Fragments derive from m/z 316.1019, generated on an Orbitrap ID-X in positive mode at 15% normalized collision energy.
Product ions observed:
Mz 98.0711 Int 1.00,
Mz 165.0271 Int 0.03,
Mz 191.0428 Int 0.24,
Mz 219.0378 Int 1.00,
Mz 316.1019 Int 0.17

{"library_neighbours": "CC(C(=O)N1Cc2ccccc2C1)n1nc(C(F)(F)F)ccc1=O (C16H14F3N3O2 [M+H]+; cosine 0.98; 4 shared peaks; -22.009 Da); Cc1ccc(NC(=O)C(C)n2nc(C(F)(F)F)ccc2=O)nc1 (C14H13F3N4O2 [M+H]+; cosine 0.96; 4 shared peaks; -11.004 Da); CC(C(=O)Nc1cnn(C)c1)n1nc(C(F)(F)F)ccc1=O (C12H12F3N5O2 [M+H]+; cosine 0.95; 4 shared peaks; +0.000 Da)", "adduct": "[M+H]+", "candidate_formulas": "C13H16F2N3O2P (-0.6 ppm), C12H12F3N5O2 (+1.0 ppm), C10H23ClN3O2PS (+2.9 ppm), C10H17F3N3O3P (-4.3 ppm), C9H19ClFN5O2S (+4.5 ppm); 23 CHNOPSFCl formulas within 5 ppm", "formula": "C12H12F3N5O2", "fragments": "219.0378 C8H6F3N2O2+, 191.0428 C7H6F3N2O+, 98.0711 C4H8N3+", "smiles": "Cc1cc(NC(=O)C(C)n2nc(C(F)(F)F)ccc2=O)n[nH]1"}
